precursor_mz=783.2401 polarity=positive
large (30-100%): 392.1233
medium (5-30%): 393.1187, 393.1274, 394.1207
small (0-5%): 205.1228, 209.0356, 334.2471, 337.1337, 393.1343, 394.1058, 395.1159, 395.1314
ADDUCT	[2M+H]+
FORMULA	C18H21ClF3NO3
FRAGMENTS	392.1233 C18H22ClF3NO3+
SMILES	O=C(c1ccc(OC2CCC2)cc1Cl)N1CCCC(O)(C(F)(F)F)CC1
INSTRUMENT	Bruker timsTOF Pro 2
COLLISION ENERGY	40 eV
CCS	262.5
